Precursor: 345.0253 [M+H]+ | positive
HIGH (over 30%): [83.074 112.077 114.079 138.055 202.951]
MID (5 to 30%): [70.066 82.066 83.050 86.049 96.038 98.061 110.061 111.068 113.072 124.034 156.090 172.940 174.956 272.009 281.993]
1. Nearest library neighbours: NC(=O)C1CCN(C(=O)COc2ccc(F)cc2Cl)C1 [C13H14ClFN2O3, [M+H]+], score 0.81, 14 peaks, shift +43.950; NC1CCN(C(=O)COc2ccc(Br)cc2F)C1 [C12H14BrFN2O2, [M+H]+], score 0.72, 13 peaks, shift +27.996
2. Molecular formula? C13H14BrFN2O3
3. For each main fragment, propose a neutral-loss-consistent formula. 202.951 C7H5BrFO+, 138.055 C7H8NO2+, 114.079 C5H10N2O+, 112.077 C6H10NO+, 83.074 C5H9N+
4. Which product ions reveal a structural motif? 70.066 = pyrrolinium (proline/pyrrolidine immonium)
5. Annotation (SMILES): NC(=O)C1CCN(C(=O)COc2ccc(Br)cc2F)C1
6. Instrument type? Bruker timsTOF Pro 2
7. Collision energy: 40 eV
8. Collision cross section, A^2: 170.4
